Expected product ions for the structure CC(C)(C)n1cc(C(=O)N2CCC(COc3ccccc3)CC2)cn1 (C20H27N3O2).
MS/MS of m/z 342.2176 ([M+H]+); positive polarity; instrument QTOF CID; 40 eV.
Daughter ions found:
Product m/z	intensity [%]
95.0249	100
98.0976	27
151.0873	6
192.1392	68
286.1558	3
CCS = 193.4
